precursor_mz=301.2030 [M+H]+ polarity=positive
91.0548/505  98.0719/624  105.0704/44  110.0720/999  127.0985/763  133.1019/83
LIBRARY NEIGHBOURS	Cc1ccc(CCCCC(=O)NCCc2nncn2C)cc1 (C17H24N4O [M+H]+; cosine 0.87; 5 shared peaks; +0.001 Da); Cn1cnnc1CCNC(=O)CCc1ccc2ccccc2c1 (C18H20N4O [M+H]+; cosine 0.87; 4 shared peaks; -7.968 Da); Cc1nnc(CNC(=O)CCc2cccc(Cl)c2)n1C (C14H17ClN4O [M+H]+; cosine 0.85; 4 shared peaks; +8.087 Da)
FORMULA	C17H24N4O
DIAGNOSTIC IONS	91.0548 = benzyl/tropylium
SMILES	CC(C)C(CC(=O)NCCc1nncn1C)c1ccccc1
INSTRUMENT	Bruker timsTOF Pro 2
COLLISION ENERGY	40 eV
CCS	168.3
